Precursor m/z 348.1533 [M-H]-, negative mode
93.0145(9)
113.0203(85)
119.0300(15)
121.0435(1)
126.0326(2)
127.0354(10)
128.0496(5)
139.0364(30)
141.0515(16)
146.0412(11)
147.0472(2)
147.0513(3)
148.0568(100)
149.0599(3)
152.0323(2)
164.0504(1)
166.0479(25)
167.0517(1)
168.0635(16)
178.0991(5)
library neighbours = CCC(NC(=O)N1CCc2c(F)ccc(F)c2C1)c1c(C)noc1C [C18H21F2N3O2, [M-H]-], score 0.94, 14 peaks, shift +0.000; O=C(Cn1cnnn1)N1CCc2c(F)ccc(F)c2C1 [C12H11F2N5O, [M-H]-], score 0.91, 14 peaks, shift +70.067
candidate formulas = C18H21F2N3O2 (+1.1 ppm), C12H26ClF2N3O4 (+7.4 ppm), C13H19F4N7 (-9.3 ppm); 52 CHNOPSFCl formulas within 10 ppm
formula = C18H21F2N3O2
precursor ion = C18H20F2N3O2-
fragments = 168.0635 C9H8F2N-, 166.0479 C9H6F2N-, 148.0568 C9H7FN-, 146.0412 C9H5FN-, 141.0515 C8H7F2-, 139.0364 C8H5F2-, 119.0300 C8H4F-, 113.0203 C6H3F2-
rdbe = 9
name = N-[1-(3,5-dimethyl-1,2-oxazol-4-yl)propan-2-yl]-5,8-difluoro-1,2,3,4-tetrahydroisoquinoline-2-carboxamide
smiles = Cc1noc(C)c1CC(C)NC(=O)N1CCc2c(F)ccc(F)c2C1
instrument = Bruker timsTOF Pro 2
collision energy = 40 eV
ccs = 183.1
